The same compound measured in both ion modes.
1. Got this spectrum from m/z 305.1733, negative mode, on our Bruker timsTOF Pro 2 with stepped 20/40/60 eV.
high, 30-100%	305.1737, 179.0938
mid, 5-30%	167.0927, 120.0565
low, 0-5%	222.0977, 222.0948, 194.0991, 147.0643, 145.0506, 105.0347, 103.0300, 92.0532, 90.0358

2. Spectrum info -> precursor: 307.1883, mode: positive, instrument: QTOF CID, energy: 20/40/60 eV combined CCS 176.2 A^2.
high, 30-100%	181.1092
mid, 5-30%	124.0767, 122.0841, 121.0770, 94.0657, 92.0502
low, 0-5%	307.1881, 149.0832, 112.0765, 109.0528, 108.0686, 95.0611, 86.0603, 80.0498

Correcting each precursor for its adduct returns 306.1806 from 305.1733 as [M-H]-; 306.1810 from 307.1883 as [M+H]+.
1. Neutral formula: C14H22N6O2
2. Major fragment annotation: from the [M+H]+ precursor, 181.1092 C8H13N4O+; 124.0767 C7H10NO+; 122.0841 C7H10N2+; 121.0770 C7H9N2+; 94.0657 C6H8N+
3. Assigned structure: COC1CN(Cc2nc(CC(C)C)no2)CC1c1c[nH]nn1
